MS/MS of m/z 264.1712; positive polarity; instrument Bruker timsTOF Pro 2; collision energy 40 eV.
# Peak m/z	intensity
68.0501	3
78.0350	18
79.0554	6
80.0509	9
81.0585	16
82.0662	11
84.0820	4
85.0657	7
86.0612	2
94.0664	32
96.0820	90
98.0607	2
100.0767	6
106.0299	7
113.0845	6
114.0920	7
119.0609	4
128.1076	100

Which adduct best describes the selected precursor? [M+H]+. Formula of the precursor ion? C14H22N3O2+. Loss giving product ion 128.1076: C7H8N2O. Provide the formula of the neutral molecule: C14H21N3O2. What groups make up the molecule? amide, methoxy, tertiary amine, pyridine, pyrrolidine. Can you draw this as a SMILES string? c1(C(=O)N(C)CC2CC(OC)CN2C)ccccn1. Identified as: N-{[(2S,4S)-4-methoxy-1-methylpyrrolidin-2-yl]methyl}-N-methylpyridine-2-carboxamide.
